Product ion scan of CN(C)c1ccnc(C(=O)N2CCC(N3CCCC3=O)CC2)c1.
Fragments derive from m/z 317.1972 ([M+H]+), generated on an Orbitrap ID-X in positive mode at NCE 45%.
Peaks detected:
Ion m/z	124.0756	139.0866	152.1070	167.0815	178.0976	232.1447	317.1972
Abundance	41	999	41	90	92	112	143
